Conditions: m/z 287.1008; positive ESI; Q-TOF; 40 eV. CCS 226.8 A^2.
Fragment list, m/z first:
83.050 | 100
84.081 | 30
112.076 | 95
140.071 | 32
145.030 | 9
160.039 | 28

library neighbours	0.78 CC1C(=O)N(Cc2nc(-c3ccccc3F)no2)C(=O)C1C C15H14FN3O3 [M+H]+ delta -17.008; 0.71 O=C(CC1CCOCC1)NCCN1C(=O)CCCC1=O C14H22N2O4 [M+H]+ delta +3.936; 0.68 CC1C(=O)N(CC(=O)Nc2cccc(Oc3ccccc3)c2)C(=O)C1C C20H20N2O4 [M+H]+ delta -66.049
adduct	[M+H]+
neutral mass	286.0929
candidate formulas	C9H23N2O2PS2 (-1.2 ppm), C13H13F3N2O2 (+2.1 ppm), C10H15ClN6O2 (-3.4 ppm), C11H24ClO2PS (+4.2 ppm), C11H18N4OS2 (+4.6 ppm); 37 CHNOPSFCl formulas within 10 ppm
formula	C13H13F3N2O2
fragments	140.071 C7H10NO2+; 112.076 C6H10NO+; 84.081 C5H10N+; 83.050 C5H7O+
smiles	O=C(CNC(=O)C1CCC1)Nc1ccc(F)c(F)c1F
